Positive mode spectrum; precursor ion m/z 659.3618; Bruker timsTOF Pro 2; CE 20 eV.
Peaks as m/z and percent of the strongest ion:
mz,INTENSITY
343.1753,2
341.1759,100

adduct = [2M+Na]+
formula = C17H23FN4O
